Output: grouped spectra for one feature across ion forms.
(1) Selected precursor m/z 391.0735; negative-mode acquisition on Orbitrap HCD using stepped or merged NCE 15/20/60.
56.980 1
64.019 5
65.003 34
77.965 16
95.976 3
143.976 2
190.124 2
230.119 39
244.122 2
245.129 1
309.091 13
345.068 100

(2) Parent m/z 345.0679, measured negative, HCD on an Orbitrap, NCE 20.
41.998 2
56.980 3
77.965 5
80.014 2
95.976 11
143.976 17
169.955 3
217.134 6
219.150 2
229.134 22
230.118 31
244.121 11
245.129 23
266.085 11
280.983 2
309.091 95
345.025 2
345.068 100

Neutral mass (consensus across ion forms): 346.0753 from 391.0735 as [M+HCOO]-, 346.0752 from 345.0679 as [M-H]-
Q: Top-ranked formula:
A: C14H19ClN2O4S
Q: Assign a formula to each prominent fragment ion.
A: from the [M+HCOO]- precursor, 345.068 C14H18ClN2O4S-; 309.091 C14H17N2O4S-; 230.119 C14H16NO2-; 77.965 NO2S-; 65.003 C4HO-
Q: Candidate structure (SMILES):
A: CC(NC(=O)c1cc(S(N)(=O)=O)c(Cl)o1)C1CC2CCC1C2
